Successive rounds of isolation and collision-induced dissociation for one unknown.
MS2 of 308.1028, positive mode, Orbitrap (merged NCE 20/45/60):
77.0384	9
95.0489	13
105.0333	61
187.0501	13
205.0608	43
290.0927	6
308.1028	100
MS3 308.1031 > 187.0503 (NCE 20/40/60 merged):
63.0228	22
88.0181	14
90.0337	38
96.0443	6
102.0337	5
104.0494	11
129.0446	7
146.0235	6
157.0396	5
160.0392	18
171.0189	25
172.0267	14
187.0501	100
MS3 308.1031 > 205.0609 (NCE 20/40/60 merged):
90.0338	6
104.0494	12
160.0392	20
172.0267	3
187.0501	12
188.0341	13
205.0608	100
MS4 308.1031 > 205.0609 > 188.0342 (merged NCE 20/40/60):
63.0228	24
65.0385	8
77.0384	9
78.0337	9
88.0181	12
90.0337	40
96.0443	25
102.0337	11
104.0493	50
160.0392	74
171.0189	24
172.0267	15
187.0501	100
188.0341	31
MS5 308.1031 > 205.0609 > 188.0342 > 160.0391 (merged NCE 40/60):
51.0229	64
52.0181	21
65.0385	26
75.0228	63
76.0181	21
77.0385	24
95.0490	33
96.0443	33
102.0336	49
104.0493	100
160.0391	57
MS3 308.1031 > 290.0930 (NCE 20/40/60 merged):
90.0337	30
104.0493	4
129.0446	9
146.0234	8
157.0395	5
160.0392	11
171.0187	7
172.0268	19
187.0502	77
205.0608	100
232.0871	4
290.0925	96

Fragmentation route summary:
C17H14N3O3+ -(C7H7NO)-> C10H7N2O2+
C17H14N3O3+ -(H2O)-> C17H12N3O2+
Question: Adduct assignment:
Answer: [M+H]+
Question: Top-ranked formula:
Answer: C17H13N3O3
Question: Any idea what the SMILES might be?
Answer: Cc1nc(NC(=O)c2ccccc2)nc2cc3c(cc12)OCO3
Question: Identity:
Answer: N-(8-Methyl-[1,3]dioxolo[4,5-g]quinazolin-6-yl)-benzamide
